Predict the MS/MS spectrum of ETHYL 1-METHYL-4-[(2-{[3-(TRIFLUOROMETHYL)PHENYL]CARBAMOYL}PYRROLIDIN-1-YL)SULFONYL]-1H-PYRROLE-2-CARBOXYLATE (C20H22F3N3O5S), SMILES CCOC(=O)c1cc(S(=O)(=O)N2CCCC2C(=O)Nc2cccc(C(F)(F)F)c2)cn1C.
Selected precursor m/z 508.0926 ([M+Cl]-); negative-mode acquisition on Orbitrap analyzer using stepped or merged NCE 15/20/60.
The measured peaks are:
472.1149 | 443 / 239.0847 | 518 / 216.0341 | 290 / 160.0381 | 327 / 152.0719 | 207 / 124.0404 | 999
